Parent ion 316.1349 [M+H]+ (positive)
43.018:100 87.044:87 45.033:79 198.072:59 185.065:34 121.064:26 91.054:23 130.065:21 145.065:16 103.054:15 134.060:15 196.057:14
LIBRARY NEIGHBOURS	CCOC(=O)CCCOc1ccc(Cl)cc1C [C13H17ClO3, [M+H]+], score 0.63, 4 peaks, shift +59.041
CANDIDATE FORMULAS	C9H21N3O9 (-0.5 ppm), C10H20ClF2N5O2 (+0.8 ppm), C15H19F2NO4 (-1.9 ppm), C10H17N7O5 (-4.7 ppm); 21 CHNOPSFCl formulas within 5 ppm
FORMULA	C15H19F2NO4
FRAGMENTS	87.044 C4H7O2+; 45.033 C2H5O+; 43.018 C2H3O+
DIAGNOSTIC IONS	91.054 = benzyl/tropylium
SMILES	FC(F)Oc1ccc(C2CN(CCCC(=O)O)CCO2)cc1
INSTRUMENT	Orbitrap ID-X
COLLISION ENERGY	60% (normalized)
